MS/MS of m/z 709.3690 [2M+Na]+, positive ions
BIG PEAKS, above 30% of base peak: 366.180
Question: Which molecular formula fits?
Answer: C19H25N3O3
Question: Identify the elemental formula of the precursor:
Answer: C38H50N6NaO6+
Question: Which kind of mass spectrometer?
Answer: Bruker timsTOF Pro 2
Question: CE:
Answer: 60 eV
Question: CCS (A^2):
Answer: 272.7
